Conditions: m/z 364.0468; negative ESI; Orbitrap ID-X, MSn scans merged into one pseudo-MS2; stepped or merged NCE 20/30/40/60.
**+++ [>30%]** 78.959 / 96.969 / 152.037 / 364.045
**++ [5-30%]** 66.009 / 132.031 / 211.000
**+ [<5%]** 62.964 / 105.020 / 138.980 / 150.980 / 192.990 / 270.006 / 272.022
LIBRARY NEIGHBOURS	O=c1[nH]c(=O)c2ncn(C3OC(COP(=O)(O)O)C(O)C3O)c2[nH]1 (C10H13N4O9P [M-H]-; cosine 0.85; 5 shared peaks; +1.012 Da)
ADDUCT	[M-H]-
NEUTRAL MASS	365.0537
CANDIDATE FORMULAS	C10H13FN5O7P (+1.1 ppm), C11H12F5NO7 (+1.9 ppm), C8H18F2N5O3PS2 (-4.4 ppm); 66 CHNOPSFCl formulas within 5 ppm
FORMULA	C10H13FN5O7P
DIAGNOSTIC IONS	96.969 = dihydrogen phosphate; 78.959 = metaphosphate
SMILES	Nc1nc(F)nc2c1ncn2C1OC(COP(=O)(O)O)C(O)C1O
NAME	fludarabine phosphate
